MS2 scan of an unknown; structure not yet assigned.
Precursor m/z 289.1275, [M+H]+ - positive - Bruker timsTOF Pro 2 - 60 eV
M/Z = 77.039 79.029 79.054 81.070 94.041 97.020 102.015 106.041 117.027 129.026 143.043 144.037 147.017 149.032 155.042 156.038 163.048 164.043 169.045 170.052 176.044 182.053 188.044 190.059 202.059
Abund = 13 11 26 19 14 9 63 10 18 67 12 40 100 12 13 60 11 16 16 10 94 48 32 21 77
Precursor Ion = C12H16F3N4O+
Fragments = 202.059 C8H7F3N3+; 176.044 C6H5F3N3+; 147.017 C5H2F3N2+
Formula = C12H15F3N4O
Smiles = CC1CCC(C(N)=O)CN1c1nccc(C(F)(F)F)n1
